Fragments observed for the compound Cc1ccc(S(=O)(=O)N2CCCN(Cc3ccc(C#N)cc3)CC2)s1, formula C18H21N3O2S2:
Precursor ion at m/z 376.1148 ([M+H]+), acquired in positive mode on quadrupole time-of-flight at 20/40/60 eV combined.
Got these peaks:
{"mz_array": [70.0654,89.0388,98.0842,99.0916,113.0061,116.0500,143.0606,145.0765,157.0764,159.0920,160.9731,171.0922,173.1079,214.1341,278.0960,376.1158],
 "intensity_array": [4,13,9,4,4,92,3,8,5,3,6,5,5,3,5,100]}
Ion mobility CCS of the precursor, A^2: 189.3
